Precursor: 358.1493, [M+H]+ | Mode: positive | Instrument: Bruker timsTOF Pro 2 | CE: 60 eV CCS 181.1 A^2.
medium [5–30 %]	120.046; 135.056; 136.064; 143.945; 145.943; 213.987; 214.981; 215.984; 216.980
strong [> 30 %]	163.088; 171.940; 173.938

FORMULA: C16H28BrN3O
SMILES: CC(C)N(CCNC(=O)c1cc(Br)cn1C(C)C)C(C)C
NAME: N-{2-[bis(propan-2-yl)amino]ethyl}-4-bromo-1-(propan-2-yl)-1H-pyrrole-2-carboxamide
